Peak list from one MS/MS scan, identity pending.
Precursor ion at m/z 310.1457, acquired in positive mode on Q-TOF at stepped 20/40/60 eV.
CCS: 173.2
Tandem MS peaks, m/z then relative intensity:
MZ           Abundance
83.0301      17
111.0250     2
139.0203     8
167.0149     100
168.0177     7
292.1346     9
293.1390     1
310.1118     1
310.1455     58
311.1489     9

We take [M+H]+, so the intact neutral weighs 310.1457 - 1.0073 = 309.1384 Da.
Formula: C16H20FNO4, +2.5 ppm, RDBE 7 (one of 29 candidates at 10 ppm).
So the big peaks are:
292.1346 C16H19FNO3+, loss of water (H2O)
167.0149 C8H4FO3+, loss of C8H17NO
139.0203 C7H4FO2+, loss of C9H17NO2
Assign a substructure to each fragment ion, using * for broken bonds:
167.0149 *C(=O)c1ccc(C(=O)O)cc1F
139.0203 *c1ccc(C(=O)O)cc1F
The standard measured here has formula C16H20FNO4 and structure CCCC1(CO)CCN(C(=O)c2ccc(C(=O)O)cc2F)C1.
